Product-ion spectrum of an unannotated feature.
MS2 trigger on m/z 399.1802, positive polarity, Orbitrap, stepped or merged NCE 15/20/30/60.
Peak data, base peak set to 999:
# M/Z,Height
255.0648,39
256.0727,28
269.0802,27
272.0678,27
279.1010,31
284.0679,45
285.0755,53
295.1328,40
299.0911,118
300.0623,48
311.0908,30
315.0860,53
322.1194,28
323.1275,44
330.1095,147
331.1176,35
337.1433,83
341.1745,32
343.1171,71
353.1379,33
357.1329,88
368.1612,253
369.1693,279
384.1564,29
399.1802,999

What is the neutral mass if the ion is [M+H-H2O]+? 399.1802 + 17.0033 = 416.1835 Da.
Of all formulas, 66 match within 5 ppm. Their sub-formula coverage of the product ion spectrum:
C23H28O7 0.0 ppm, 100%
C11H29ClN10O3S +0.4 ppm, 92%
C21H30F2O4S +0.5 ppm, 98%
C15H32N2O9S +1.5 ppm, 92%
Parsimony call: C23H28O7 (0.0 ppm, RDBE 10) beats C21H30F2O4S, which covers the fragments equally but needs more heteroatom kinds.
Key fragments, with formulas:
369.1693 C22H25O5+, loss of formaldehyde (CH2O)
368.1612 C22H24O5+, loss of CH3O
357.1329 C20H21O6+, loss of C3H6
343.1171 C19H19O6+, loss of C4H8
337.1433 C21H21O4+, loss of C2H6O2
330.1095 C18H18O6+, loss of C5H9
315.0860 C17H15O6+, loss of C6H12
299.0911 C17H15O5+, loss of C6H12O
285.0755 C16H13O5+, loss of C7H14O
Candidate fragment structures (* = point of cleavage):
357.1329 *c1cc(OC)c(OC)c(OC)c1-c1c(CC(*)C)cc2c(c1OC)OCO2
343.1171 *Cc1cc(OC)c(OC)c(OC)c1-c1c(C*)cc2c(c1OC)OCO2
315.0860 *c1cc(OC)c(OC)c(OC)c1-c1c(*)cc2c(c1OC)OCO2
The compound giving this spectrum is Besigomsin, C23H28O7, SMILES O(C)c1c(OC)c(OC)cc2c1-c1c(cc3c(c1OC)OCO3)CC(C)C(C)(O)C2.
Isomers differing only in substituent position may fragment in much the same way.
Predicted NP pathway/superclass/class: Shikimates and Phenylpropanoids > Lignans > Dibenzocyclooctadienes lignans
